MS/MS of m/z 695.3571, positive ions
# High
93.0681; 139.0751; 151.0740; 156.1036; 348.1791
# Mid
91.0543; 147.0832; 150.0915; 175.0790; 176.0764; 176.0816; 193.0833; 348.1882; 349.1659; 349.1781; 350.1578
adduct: [2M+H]+
formula: C19H25NO5
precursor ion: C38H51N2O10+
smiles: COc1cccc(C(C)(CC(=O)O)NC(=O)C2CC23CCOCC3)c1
name: 3-(3-methoxyphenyl)-3-({6-oxaspiro[2.5]octan-1-yl}formamido)butanoic acid
instrument: Bruker timsTOF Pro 2
collision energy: stepped 20/40/60 eV
